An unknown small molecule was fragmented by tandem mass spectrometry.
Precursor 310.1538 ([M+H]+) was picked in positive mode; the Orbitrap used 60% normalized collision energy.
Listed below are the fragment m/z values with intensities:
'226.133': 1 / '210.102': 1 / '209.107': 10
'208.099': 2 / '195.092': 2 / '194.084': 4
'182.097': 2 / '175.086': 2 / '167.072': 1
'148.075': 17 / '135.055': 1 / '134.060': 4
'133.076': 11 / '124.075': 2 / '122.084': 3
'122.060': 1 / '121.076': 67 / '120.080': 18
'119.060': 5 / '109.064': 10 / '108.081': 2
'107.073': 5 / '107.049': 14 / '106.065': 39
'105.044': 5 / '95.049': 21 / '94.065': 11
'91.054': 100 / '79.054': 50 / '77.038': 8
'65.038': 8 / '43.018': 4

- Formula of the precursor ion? C18H20N3O2+
- Which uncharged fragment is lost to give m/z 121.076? C11H11NO2
- Which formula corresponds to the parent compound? C18H19N3O2
- Moieties: amide, benzene ring
- Predicted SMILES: c1(N(C(C)=O)C(C)=O)ccc(N=Nc2ccccc2C)cc1C
- Annotated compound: Diacetazotol
